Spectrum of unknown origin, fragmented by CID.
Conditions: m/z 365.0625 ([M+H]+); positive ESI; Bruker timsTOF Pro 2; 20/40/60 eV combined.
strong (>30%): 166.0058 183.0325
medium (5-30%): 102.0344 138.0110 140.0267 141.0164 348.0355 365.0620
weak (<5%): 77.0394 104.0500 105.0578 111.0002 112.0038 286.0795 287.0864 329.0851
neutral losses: H3N (ammonia) to 348.0355
formula: C16H11ClF2N4O2
smiles: NC(=O)c1ccc(NCc2noc(-c3ccc(F)cc3F)n2)cc1Cl
